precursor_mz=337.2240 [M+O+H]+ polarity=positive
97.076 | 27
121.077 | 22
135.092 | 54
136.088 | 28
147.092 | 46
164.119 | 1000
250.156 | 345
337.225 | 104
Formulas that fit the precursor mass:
C17H28N4O2 (+1.8 ppm), C14H32N4O2S (-8.7 ppm), C12H26F2N8 (-9.5 ppm); 12 CHNOPSFCl formulas within 10 ppm
Which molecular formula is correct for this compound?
C17H28N4O2
Give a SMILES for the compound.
COCCC(=O)N1CCCC(c2[nH]ncc2CN2CCCC2)C1
Q: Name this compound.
3-methoxy-1-(3-{4-[(pyrrolidin-1-yl)methyl]-1H-pyrazol-5-yl}piperidin-1-yl)propan-1-one
Instrument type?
Bruker timsTOF Pro 2
Collision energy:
20/40/60 eV combined
CCS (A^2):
175.8
